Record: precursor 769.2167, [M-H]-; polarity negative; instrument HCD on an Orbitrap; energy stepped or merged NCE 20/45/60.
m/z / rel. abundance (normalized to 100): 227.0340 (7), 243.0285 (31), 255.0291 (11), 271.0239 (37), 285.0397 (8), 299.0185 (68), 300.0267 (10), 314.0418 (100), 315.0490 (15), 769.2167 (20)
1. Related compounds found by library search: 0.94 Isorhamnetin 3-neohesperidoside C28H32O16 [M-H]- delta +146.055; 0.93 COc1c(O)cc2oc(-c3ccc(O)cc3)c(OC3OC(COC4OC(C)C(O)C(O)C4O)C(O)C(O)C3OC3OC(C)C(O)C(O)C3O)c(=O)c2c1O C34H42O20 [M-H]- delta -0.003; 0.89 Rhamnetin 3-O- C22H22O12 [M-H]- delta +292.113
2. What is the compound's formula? C34H42O20
3. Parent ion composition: C34H41O20-
4. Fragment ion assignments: 315.0490 C16H11O7-, 314.0418 C16H10O7-, 299.0185 C15H7O7-, 271.0239 C14H7O6-, 255.0291 C14H7O5-
5. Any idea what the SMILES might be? COc1cc(-c2oc3cc(O)cc(O)c3c(=O)c2OC2OC(COC3OC(C)C(O)C(O)C3O)C(O)C(O)C2OC2OC(C)C(O)C(O)C2O)ccc1O
6. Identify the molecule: Typhaneoside
